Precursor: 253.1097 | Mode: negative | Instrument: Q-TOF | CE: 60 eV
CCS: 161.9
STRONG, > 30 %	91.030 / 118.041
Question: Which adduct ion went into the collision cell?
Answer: [M-H]-
Question: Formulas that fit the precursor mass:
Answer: C14H14N4O (+0.8 ppm), C10H19FO6 (+1.6 ppm), C11H23FOS2 (-1.8 ppm), C10H22O5S (-7.2 ppm), C8H19ClN4O3 (+9.5 ppm); 15 CHNOPSFCl formulas within 10 ppm
Question: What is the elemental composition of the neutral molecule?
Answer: C14H14N4O
Question: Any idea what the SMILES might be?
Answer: Cc1cc(C)c(CNc2ccc(C#N)cn2)c(=O)[nH]1
